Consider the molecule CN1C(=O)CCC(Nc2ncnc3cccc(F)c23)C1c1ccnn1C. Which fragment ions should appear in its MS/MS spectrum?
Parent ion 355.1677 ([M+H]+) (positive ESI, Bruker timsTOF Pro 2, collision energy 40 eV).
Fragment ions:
m [5-30%] at m/z 324.126 [C17H15FN5O+]	133.077	307.101 [C17H12FN4O+].
s [30-100%] at m/z 164.064 [C8H7FN3+]	192.114 [C10H14N3O+]	164.119	296.132 [C16H15FN5+]	282.115 [C15H13FN5+]	138.103	279.105 [C16H12FN4+]	297.120	161.072 [C9H9N2O+].
